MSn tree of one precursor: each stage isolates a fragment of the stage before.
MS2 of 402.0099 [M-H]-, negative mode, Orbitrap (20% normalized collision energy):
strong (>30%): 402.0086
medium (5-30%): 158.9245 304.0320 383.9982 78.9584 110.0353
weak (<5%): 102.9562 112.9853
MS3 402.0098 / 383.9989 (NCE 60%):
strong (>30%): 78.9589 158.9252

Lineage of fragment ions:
C9H14N3O11P2-, minus H2O gives C9H12N3O10P2-
Elemental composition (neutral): C9H15N3O11P2. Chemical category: Pyrimidine nucleotides / Pyrimidine ribonucleotides. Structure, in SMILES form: Nc1ccn(C2OC(COP(=O)(O)OP(=O)(O)O)C(O)C2O)c(=O)n1. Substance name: Cytidine 5'-diphosphate.
